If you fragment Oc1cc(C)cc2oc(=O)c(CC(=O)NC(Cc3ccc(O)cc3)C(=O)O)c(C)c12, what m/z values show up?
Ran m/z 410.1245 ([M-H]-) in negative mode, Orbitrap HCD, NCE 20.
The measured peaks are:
123.0441=10; 149.0596=23; 216.0643=8; 229.0491=25; 366.1332=41; 410.1230=100
